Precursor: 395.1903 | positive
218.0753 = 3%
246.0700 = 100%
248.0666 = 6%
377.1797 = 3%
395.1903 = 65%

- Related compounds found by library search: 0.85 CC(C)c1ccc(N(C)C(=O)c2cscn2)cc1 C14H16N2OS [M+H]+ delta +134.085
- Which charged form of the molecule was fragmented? [M+H]+
- Which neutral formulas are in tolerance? C22H26N4OS (+0.7 ppm), C11H23FN10O5 (-1.7 ppm), C16H30F4O4S (+7.4 ppm); 93 CHNOPSFCl formulas within 10 ppm
- Which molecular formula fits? C22H26N4OS
- What's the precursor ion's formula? C22H27N4OS+
- Fragment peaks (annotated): 377.1797 C22H25N4S+; 246.0700 C12H12N3OS+
- Detected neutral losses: H2O (water) to 377.1797
- Substructure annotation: amide; thioether; benzene ring
- 2D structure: c1ccccc1-n1c(C)nnc1SC(C)C(=O)Nc1ccccc1C(C)CC
- MS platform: Bruker timsTOF Pro 2
- Collision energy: 20 eV
- CCS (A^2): 200.5
